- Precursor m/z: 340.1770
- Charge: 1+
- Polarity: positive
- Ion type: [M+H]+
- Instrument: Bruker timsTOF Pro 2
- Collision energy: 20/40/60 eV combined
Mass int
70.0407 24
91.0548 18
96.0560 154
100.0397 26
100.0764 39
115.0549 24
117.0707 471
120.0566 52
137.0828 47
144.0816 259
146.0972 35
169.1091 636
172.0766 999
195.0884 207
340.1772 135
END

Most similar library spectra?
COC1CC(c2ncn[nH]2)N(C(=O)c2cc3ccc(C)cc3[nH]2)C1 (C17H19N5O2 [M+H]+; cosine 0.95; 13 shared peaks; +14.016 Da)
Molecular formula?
C18H21N5O2
2D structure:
COC1CC(c2ncn[nH]2)N(C(=O)c2cc3c(C)cc(C)cc3[nH]2)C1
